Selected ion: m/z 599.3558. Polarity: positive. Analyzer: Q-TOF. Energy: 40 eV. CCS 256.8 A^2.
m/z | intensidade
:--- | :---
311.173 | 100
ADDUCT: [2M+Na]+
FORMULA: C17H24N2O2
FRAGMENTS: 311.173 C17H24N2NaO2+
RDBE: 7
